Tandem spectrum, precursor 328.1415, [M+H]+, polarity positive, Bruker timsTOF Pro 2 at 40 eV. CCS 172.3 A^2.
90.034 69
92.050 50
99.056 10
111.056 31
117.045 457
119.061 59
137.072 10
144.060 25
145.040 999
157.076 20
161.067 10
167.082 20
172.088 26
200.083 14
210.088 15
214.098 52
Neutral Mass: 327.1331
Formula: C16H17N5O3
Fragments: 145.040 C8H5N2O+; 119.061 C7H7N2+; 117.045 C7H5N2+
Rdbe: 11
Smiles: Cn1cc(OC2COCC2NC(=O)c2ncc3ccccn23)cn1
